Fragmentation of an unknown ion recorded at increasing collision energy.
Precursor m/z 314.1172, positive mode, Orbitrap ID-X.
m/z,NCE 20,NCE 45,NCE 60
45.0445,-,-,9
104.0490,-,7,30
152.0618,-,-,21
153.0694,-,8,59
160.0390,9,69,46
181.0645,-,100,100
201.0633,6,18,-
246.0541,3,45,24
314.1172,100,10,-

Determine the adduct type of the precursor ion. [M+H]+. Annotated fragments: 160.0390 C9H6NO2+, 153.0694 C12H9+, 152.0618 C12H8+, 104.0490 C7H6N+. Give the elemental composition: C21H15NO2. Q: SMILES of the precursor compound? c1cc(-c2nc3ccc(C)cc3c(=O)o2)ccc1-c1ccccc1.
